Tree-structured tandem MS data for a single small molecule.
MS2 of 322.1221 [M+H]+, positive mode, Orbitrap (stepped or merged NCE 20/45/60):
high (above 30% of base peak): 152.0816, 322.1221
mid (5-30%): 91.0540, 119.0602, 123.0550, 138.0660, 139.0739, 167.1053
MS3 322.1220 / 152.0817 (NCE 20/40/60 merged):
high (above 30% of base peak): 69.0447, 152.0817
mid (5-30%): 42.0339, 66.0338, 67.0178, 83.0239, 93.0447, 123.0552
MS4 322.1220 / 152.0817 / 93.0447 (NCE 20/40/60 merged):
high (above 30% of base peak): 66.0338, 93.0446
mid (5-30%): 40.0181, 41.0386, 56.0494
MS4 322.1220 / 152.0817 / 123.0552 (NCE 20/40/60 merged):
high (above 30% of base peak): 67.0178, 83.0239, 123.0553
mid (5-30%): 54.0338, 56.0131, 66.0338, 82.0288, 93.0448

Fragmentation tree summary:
C15H20N3O3S+, minus C8H10O2S gives C7H10N3O+, minus C2H5NO gives C5H5N2+
C15H20N3O3S+, minus C8H10O2S gives C7H10N3O+, minus CH3N gives C6H7N2O+
- From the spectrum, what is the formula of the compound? C15H19N3O3S
- Enter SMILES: CCN(c1nc(C)cc(OC)n1)S(=O)(=O)c1ccc(C)cc1
